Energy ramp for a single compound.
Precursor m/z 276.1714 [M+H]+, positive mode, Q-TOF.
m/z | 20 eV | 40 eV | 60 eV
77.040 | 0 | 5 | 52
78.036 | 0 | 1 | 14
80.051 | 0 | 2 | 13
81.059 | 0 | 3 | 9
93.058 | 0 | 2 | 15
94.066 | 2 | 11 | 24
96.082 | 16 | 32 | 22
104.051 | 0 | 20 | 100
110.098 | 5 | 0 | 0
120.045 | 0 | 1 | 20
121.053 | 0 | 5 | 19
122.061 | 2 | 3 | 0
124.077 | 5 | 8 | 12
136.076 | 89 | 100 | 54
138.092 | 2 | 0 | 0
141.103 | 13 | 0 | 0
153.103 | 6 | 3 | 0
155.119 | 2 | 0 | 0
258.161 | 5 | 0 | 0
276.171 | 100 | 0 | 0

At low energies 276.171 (C15H22N3O2+) dominates the spectrum; 104.051 (C7H6N+) does so at high energies.
- Fragment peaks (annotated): 141.103 C7H13N2O+; 136.076 C8H10NO+; 124.077 C7H10NO+; 121.053 C7H7NO+; 120.045 C7H6NO+; 104.051 C7H6N+; 96.082 C6H10N+; 94.066 C6H8N+
- What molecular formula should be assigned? C15H21N3O2
- Predicted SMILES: COc1cc(CCNC(=O)C23CCC2CNC3)ccn1
